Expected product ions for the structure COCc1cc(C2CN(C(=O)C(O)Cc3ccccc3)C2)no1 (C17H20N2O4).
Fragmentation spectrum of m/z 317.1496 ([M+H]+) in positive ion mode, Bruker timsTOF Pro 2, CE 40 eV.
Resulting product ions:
[103.055, 1000] (C8H7+)
[140.071, 873] (C7H10NO2+)
[121.065, 303] (C8H9O+)
[82.029, 242] (C4H4NO+)
[132.081, 200] (C9H10N+)
[169.098, 189] (C8H13N2O2+)
[80.050, 133] (C5H6N+)
[77.039, 130] (C6H5+)
[108.045, 128] (C6H6NO+)
[109.076, 126] (C6H9N2+)
[91.054, 115] (C7H7+)
[130.065, 88] (C9H8N+)
CCS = 177.2
